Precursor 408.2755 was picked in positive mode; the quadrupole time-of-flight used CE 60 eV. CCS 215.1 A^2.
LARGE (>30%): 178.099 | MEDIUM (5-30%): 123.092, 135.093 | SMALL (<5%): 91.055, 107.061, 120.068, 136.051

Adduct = [M+H]+
Formula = C24H33N5O
Name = 8-benzyl-N-({5H,6H,7H,8H-imidazo[1,2-a]pyridin-3-yl}methyl)-2,8-diazaspiro[4.5]decane-2-carboxamide
Smiles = O=C(NCc1cnc2n1CCCC2)N1CCC2(CCN(Cc3ccccc3)CC2)C1
